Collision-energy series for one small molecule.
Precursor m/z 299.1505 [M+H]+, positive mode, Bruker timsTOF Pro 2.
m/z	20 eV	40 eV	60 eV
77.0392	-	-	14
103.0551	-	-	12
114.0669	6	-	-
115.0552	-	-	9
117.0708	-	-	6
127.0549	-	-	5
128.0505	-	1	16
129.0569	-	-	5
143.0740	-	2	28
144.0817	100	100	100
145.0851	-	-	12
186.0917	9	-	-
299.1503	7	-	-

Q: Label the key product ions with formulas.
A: 144.0817 C10H10N+; 143.0740 C10H9N+; 128.0505 C9H6N+; 77.0392 C6H5+
Q: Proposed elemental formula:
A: C16H18N4O2
Q: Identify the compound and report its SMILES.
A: CC(NC(=O)CCc1cn(C)c2ccccc12)c1ncon1
